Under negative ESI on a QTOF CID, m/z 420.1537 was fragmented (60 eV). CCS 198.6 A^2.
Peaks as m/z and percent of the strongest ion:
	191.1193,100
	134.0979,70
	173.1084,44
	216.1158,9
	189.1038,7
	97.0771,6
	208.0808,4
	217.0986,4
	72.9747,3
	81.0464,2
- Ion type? [M-H]-
- Loss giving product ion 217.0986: C7H13N3S2
- Which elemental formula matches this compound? C19H27N5O2S2
- What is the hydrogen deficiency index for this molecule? 9
- Moieties: amide, aniline nitrogen, thioether, benzene ring
- Canonical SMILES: Cc1cc(C)c(NC(=O)CNC(=O)CSc2nnc(NC(C)(C)C)s2)c(C)c1
